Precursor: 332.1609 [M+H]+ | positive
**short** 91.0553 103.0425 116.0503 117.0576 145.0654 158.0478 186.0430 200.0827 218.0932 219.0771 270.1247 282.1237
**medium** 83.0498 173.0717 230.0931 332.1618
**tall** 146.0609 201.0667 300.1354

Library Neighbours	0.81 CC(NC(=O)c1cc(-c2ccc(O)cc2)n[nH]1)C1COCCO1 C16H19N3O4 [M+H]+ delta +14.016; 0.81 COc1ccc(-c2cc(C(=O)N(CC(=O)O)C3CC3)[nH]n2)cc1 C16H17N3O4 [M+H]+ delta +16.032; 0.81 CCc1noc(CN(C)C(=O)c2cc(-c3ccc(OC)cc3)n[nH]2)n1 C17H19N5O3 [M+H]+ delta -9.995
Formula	C17H21N3O4
Fragments	300.1354 C16H18N3O3+; 230.0931 C12H12N3O2+; 218.0932 C11H12N3O2+; 201.0667 C11H9N2O2+; 173.0717 C10H9N2O+; 91.0553 C7H7+; 83.0498 C5H7O+
Smiles	COc1ccc(-c2cc(C(=O)NC3COCCC3OC)[nH]n2)cc1
Instrument	Bruker timsTOF Pro 2
Collision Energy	stepped 20/40/60 eV
Ccs	182.2
